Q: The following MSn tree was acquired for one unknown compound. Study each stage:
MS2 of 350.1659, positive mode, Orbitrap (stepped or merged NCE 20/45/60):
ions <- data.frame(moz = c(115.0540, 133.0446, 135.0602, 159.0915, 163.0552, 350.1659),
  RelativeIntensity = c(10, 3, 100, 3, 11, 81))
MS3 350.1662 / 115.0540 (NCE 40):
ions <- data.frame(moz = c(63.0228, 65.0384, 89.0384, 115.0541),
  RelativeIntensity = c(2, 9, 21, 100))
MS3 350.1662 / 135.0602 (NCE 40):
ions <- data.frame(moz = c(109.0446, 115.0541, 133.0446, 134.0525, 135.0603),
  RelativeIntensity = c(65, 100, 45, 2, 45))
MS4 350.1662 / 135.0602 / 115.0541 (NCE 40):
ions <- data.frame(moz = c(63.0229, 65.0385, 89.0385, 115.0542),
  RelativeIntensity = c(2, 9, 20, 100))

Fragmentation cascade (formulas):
C21H21FN3O+, minus C12H14FN3O gives C9H7+
C21H21FN3O+, minus C12H13N3O gives C9H8F+, minus FH gives C9H7+
Ionization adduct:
[M+H]+
State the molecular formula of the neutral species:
C21H20FN3O
Any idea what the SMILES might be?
Fc1ccc(C2(C(=O)N3CC(n4c(C)nc5ccccc54)C3)CC2)cc1
